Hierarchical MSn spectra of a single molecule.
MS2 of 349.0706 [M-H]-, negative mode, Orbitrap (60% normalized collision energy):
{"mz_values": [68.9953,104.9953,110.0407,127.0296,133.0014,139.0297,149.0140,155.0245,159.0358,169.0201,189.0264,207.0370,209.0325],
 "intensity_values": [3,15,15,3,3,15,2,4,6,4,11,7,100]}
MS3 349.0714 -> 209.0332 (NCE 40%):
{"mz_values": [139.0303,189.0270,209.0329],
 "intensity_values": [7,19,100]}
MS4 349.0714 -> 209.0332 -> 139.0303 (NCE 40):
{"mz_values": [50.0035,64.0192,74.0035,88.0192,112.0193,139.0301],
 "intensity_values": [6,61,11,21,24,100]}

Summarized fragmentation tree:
C16H9F4N4O- -(C6H5FN2O)-> C10H4F3N2- -(CHF3)-> C9H3N2-
Q: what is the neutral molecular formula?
C16H10F4N4O
Putative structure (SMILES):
c1(-n2ncc(C(=O)Nc3ccncc3)c2C(F)(F)F)ccccc1F
